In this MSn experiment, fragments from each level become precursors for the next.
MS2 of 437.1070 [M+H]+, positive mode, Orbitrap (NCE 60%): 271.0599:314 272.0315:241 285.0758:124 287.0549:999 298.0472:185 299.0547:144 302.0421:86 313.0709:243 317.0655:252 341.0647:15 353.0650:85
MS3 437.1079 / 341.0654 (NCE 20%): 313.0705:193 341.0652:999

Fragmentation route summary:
C20H21O11+, minus C2H8O4 gives C18H13O7+
Question: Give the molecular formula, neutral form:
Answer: C20H20O11
Question: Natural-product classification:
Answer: Shikimates and Phenylpropanoids > Xanthones > Plant xanthones
Question: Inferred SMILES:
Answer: COc1cc2c(=O)c3c(O)c(C4OC(CO)C(O)C(O)C4O)c(O)cc3oc2cc1O
Question: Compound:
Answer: 7-O-Methylmangiferin
